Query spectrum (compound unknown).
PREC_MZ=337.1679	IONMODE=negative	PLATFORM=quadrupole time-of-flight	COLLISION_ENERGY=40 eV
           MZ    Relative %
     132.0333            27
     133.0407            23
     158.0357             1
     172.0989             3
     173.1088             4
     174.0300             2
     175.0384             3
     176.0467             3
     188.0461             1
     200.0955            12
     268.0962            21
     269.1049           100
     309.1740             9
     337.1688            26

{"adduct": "[M-H]-", "formula": "C19H22N4O2", "smiles": "O=c1[nH]c2cc(C(=O)NCc3cccn3C)ccc2n1C1CCCC1"}
